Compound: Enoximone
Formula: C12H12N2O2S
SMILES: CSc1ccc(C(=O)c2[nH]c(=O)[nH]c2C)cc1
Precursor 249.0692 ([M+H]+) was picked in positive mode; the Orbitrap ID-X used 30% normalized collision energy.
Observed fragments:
Peak m/z | Relative [%]
249.069 | 15
151.021 | 100
125.034 | 69
97.040 | 5
69.045 | 14
